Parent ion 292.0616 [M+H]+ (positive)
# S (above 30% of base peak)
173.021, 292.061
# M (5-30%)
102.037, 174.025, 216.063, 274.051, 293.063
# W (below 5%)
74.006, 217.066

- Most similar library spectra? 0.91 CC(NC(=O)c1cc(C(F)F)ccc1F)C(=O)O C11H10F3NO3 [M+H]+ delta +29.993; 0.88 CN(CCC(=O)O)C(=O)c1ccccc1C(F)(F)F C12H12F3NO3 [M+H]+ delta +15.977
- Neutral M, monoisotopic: 291.0541
- Identify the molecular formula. C12H12F3NO2S
- Ion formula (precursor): C12H13F3NO2S+
- Main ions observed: 216.063 C10H9F3NO+; 173.021 C8H4F3O+; 102.037 C4H8NS+
- Translate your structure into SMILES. S1(=O)CCN(C(=O)c2ccc(C(F)(F)F)cc2)CC1
- MS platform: Bruker timsTOF Pro 2
- CE: 20 eV
- Collision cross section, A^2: 161.5
